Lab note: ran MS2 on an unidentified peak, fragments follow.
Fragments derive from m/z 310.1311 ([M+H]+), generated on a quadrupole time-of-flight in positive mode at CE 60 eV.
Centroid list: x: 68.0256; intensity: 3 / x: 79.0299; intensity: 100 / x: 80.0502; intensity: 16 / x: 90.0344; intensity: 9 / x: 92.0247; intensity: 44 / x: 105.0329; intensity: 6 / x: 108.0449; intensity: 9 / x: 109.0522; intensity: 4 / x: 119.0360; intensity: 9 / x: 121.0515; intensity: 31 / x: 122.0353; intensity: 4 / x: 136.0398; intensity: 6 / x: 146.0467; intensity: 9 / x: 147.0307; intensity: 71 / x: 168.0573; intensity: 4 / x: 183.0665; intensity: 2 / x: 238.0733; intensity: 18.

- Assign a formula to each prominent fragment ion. 238.0733 C12H8N5O+; 147.0307 C6H3N4O+; 146.0467 C6H4N5+; 121.0515 C5H5N4+; 119.0360 C5H3N4+; 108.0449 C6H6NO+; 90.0344 C6H4N+; 80.0502 C5H6N+
- Neutral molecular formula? C16H15N5O2
- Unsaturation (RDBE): 12
- Key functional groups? amide; benzene ring; pyrimidine
- Proposed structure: O=C(Nc1ccccc1OCC1CC1)c1nc2ncccn2n1
- Compound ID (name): N-[2-(cyclopropylmethoxy)phenyl]-[1,2,4]triazolo[1,5-a]pyrimidine-2-carboxamide
